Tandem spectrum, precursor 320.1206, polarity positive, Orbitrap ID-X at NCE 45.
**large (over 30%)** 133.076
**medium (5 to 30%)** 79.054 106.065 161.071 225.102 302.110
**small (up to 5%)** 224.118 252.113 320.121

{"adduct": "[M+H]+", "formula": "C16H15F2N3O2", "smiles": "O=C(Nc1cccc(OC(F)F)c1)c1ncnc2c1CCCC2"}
